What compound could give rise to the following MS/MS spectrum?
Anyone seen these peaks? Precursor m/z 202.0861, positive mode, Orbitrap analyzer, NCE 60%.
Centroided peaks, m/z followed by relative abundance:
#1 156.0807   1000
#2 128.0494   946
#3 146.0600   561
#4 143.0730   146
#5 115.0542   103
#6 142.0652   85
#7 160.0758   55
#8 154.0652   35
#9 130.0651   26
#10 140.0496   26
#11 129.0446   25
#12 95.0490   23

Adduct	[M+H]+
Formula	C12H11NO2
Groups	carboxylic acid; benzene ring; pyridine
Smiles	O=C(O)CCc1ccc2ccccc2n1
Name	2-quinolinepropanoic acid
